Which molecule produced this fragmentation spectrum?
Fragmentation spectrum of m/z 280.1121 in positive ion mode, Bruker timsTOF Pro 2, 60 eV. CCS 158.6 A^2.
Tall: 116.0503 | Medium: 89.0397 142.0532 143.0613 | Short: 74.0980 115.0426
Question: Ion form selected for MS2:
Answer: [M+H]+
Question: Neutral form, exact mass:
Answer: 279.1041
Question: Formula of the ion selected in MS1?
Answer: C13H18N3O2S+
Question: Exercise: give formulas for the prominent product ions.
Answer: 143.0613 C9H7N2+, 142.0532 C9H6N2+
Question: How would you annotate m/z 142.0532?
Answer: C9H6N2+
Question: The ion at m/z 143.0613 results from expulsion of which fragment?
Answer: C4H11NO2S
Question: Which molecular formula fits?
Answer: C13H17N3O2S
Question: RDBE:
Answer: 7
Question: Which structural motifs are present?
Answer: aniline nitrogen; sulfonamide; benzene ring; pyridine
Question: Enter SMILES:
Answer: CCN(CC)S(=O)(=O)Nc1cccc2cccnc12
